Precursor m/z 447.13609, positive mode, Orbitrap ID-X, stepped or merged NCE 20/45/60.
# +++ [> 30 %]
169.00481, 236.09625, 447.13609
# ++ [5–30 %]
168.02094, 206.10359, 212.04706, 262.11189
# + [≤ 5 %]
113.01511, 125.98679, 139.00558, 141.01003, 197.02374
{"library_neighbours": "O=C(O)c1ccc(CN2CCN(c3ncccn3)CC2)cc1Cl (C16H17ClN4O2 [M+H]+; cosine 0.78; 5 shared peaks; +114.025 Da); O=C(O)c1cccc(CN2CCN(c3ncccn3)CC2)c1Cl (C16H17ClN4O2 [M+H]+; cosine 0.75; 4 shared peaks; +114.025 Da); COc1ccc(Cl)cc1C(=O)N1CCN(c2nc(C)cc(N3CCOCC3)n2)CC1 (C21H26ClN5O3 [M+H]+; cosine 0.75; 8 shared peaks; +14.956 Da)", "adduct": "[M+H]+", "formula": "C20H23ClN6O2S", "fragments": "236.09625 C10H14N5S+; 212.04706 C10H11ClNO2+; 169.00481 C8H6ClO2+", "smiles": "N1(c2nc(SC)nc3c2cnn3CCNC(=O)c2cc(Cl)ccc2OC)CCCC1"}
